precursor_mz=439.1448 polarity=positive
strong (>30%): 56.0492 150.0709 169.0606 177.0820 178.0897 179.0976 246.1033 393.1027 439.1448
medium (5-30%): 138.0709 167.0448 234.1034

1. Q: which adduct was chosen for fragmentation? [M+H]+
2. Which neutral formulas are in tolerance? C23H18N8S (0.0 ppm), C19H23FN4O5S (+0.5 ppm), C22H28ClO5P (+2.8 ppm), C15H31FO9S2 (-4.2 ppm); 128 CHNOPSFCl formulas within 5 ppm
3. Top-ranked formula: C19H23FN4O5S
4. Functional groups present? ester; amide; aniline nitrogen; sulfonamide; benzene ring; piperazine; aryl fluoride
5. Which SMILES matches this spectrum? c1cc(F)ccc1N1CCN(C(=O)CN2C=C(C(=O)OCC)C(C)=NS2(=O)=O)CC1
6. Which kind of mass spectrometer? Orbitrap ID-X
7. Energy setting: stepped or merged NCE 20/30/60
